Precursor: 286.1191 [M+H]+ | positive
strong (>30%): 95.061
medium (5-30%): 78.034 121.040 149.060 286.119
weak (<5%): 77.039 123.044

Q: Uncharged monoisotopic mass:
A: 285.1113
Q: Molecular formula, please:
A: C15H15N3O3
Q: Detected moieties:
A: urea, benzene ring, pyridine
Q: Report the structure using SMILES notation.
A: O=C(NCc1ccc2c(c1)OCCO2)Nc1ccncc1
Q: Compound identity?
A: 3-[(2,3-dihydro-1,4-benzodioxin-6-yl)methyl]-1-(pyridin-4-yl)urea
Q: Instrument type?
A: Bruker timsTOF Pro 2
Q: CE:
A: stepped 20/40/60 eV
Q: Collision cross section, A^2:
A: 170.4
